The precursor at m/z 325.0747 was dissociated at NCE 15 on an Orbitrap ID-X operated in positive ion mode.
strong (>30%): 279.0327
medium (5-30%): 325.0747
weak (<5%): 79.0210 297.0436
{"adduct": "[M+H]+", "formula": "C15H14ClFN2O3", "precursor_ion": "C15H15ClFN2O3+", "fragments": "279.0327 C13H9ClFN2O2+", "neutral_losses": "C2H6O (ethanol) to 279.0327", "smiles": "CCOC(=O)c1nn(-c2ccc(F)cc2Cl)c(C)c1C(C)=O"}
